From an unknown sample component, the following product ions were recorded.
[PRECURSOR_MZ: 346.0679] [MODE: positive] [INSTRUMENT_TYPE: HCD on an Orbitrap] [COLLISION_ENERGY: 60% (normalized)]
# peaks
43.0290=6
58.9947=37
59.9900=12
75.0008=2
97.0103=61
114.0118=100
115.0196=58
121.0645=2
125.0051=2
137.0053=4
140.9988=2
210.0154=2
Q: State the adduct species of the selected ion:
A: [M+H]+
Q: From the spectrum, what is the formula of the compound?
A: C16H15N3O2S2
Q: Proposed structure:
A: Cc1ccc(OCc2nnc(NC(=O)Cc3cccs3)s2)cc1
